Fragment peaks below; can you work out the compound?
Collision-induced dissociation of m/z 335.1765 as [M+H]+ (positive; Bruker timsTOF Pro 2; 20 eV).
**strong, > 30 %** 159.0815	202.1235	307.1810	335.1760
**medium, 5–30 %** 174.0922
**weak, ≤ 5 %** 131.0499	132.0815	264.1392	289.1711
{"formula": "C21H22N2O2", "smiles": "C1CCC1c1ccc(C(=O)N2CCNC(=O)C2c2ccccc2)cc1", "name": "4-(4-cyclobutylbenzoyl)-3-phenylpiperazin-2-one"}
